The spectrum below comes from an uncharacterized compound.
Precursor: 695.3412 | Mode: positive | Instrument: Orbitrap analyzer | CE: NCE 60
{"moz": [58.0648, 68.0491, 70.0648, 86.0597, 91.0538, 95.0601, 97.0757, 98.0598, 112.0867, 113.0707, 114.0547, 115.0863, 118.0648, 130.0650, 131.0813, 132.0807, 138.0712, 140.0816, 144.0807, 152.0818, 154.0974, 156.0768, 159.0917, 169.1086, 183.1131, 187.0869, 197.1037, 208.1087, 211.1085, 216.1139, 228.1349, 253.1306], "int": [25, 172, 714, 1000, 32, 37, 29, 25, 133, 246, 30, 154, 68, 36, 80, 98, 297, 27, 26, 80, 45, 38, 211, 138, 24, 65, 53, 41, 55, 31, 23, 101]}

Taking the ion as [M+H]+, the neutral mass is 695.3412 - 1.0073 = 694.3339 Da.
Elemental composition C33H43FN10O6 (-1.7 ppm, RDBE 17), picked from 396 formulas within 5 ppm.
The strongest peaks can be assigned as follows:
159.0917 C10H11N2+, loss of C23H33FN8O6; tryptophan immonium
138.0712 C8H9FN+, loss of C25H35N9O6
113.0707 C5H9N2O+, loss of C28H35FN8O5
86.0597 C4H8NO+, loss of C29H36FN9O5
70.0648 C4H8N+, loss of C29H36FN9O6; pyrrolinium (proline/pyrrolidine immonium)
Structural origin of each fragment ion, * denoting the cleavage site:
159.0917 *NC(*)Cc1c[nH]c2ccccc12
138.0712 *C(N)Cc1ccc(F)cc1
86.0597 *C1CC(O)CN1*
Confirmed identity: Nemifitide, C33H43FN10O6, c12ccccc1[nH]cc2CC(NC(=O)CNC(=O)C(CCCN=C(N)N)NC(=O)C1CC(O)CN1C(=O)C(N)Cc1ccc(F)cc1)C(N)=O
